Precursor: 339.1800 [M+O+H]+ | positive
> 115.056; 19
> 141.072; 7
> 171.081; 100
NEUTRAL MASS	322.1794
CANDIDATE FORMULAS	C12H19FN10 (0.0 ppm), C19H22N4O (-4.8 ppm), C16H31FOS2 (-6.9 ppm), C22H26S (+7.1 ppm), C17H27N2O2P (-10.0 ppm); 23 CHNOPSFCl formulas within 10 ppm
FORMULA	C19H22N4O
SMILES	COc1ccc2ccccc2c1CN1CCCC(c2nnc[nH]2)C1
INSTRUMENT	Bruker timsTOF Pro 2
COLLISION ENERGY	20/40/60 eV combined
